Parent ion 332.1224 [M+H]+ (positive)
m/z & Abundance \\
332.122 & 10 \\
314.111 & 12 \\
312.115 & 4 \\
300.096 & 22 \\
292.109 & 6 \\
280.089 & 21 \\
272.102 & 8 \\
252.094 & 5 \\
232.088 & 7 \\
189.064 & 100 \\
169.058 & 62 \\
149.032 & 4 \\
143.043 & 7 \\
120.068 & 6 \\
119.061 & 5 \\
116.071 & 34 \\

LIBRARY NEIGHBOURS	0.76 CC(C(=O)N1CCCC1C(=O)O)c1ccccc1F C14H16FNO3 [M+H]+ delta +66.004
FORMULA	C14H16F3N3O3
FRAGMENTS	314.111 C14H15F3N3O2+; 300.096 C13H13F3N3O2+; 280.089 C13H12F2N3O2+; 189.064 C8H8F3N2+; 116.071 C5H10NO2+
NEUTRAL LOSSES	H2O (water) to 314.111, CH4O (methanol) to 300.096
GROUPS	ester, amide, methoxy, pyrazole, trifluoromethyl
NAME	methyl 1-[3-(trifluoromethyl)-4,5,6,7-tetrahydro-1H-indazole-5-amido]cyclopropane-1-carboxylate
SMILES	COC(=O)C1(NC(=O)C2CCc3[nH]nc(C(F)(F)F)c3C2)CC1
INSTRUMENT	Bruker timsTOF Pro 2
COLLISION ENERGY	20/40/60 eV combined
CCS	165.5
